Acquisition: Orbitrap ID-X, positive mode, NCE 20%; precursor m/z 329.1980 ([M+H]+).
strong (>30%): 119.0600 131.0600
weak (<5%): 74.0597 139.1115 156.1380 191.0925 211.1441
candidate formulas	C11H24N10S (+0.3 ppm), C15H25FN4O3 (-1.1 ppm), C18H24N4O2 (+2.4 ppm), C16H29N2O3P (-2.6 ppm), C14H29FO7 (+3.0 ppm); 14 CHNOPSFCl formulas within 5 ppm
formula	C18H24N4O2
fragments	131.0600 C8H7N2+, 119.0600 C7H7N2+
rdbe	9
smiles	O=C(NCc1cnn2ccccc12)NC1CCOC2(CCCC2)C1
